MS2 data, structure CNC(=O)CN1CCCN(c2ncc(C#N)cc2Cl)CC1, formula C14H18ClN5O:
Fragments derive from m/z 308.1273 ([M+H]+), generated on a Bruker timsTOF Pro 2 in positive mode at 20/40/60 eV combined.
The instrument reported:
m_z = [136.9908,164.0024,166.0177,180.0333,194.0489,206.0489,249.0910,308.1279];
y = [26.4,5.8,32.6,26.5,27.4,100.0,58.4,73.8];
label = ["C6H2ClN2+","C7H3ClN3+","C7H5ClN3+","C8H7ClN3+","C9H9ClN3+","C10H9ClN3+","C12H14ClN4+","C14H19ClN5O+"]
